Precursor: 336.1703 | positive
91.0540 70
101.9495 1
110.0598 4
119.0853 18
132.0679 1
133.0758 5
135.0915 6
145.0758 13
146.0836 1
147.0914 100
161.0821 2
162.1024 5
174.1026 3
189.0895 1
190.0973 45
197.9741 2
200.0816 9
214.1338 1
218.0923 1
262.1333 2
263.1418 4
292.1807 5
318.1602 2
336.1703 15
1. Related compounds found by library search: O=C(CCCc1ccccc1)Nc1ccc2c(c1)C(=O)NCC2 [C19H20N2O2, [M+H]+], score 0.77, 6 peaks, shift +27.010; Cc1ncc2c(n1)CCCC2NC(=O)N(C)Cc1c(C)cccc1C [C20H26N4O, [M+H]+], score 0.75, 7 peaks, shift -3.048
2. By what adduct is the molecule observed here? [M+H]+
3. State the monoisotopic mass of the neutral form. 335.1634
4. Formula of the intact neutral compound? C20H21N3O2
5. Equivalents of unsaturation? 12
6. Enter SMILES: CCC(C(=O)Nc1c(C)nc2ccc(C)cn2c1=O)c1ccccc1
7. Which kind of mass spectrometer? Orbitrap ID-X
8. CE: NCE 45
